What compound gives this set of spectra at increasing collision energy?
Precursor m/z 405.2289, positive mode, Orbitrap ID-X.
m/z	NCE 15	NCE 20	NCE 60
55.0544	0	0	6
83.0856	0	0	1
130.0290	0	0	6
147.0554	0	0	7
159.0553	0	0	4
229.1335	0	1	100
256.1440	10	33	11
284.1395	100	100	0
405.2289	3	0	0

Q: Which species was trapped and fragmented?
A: [M+H]+
Q: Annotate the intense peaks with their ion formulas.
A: 284.1395 C16H18N3O2+, 256.1440 C15H18N3O+
Q: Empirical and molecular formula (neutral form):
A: C24H28N4O2
Q: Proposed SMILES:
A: Cc1ccc(NC(=O)Cn2nc(N3CCCCCC3)c3ccccc3c2=O)c(C)c1
Q: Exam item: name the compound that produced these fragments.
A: 2-[4-(AZEPAN-1-YL)-1-OXO-1,2-DIHYDROPHTHALAZIN-2-YL]-N-(2,4-DIMETHYLPHENYL)ACETAMIDE
